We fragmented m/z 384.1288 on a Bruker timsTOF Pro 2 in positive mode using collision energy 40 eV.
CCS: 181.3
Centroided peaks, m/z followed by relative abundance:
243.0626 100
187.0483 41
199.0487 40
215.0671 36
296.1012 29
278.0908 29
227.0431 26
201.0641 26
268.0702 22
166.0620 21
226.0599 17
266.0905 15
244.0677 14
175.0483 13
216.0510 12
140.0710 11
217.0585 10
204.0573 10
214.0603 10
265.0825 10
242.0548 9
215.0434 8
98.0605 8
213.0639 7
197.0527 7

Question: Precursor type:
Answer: [M+H]+
Question: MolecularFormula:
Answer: C16H16F3N5O3
Question: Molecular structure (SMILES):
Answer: CC(=O)Nc1ccc(C(F)(F)F)cc1NC(=O)c1cn(C2CCOC2)nn1
Question: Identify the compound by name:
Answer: N-[2-acetamido-5-(trifluoromethyl)phenyl]-1-(oxolan-3-yl)-1H-1,2,3-triazole-4-carboxamide
